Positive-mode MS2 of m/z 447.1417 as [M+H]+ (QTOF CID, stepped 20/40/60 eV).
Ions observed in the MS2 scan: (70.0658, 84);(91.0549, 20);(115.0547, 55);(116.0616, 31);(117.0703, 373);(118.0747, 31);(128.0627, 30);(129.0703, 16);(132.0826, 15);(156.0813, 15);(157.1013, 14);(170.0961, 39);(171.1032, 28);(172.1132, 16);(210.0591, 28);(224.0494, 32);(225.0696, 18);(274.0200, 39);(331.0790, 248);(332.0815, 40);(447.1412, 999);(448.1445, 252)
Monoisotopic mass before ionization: 446.1334
What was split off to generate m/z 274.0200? C12H15N
Give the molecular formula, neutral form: C22H26N2O4S2
Structure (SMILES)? C=CCN(C1CCc2ccccc21)S(=O)(=O)c1ccc(S(=O)(=O)N2CCCC2)cc1
Identify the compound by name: N-(2,3-dihydro-1H-inden-1-yl)-N-(prop-2-en-1-yl)-4-(pyrrolidine-1-sulfonyl)benzene-1-sulfonamide
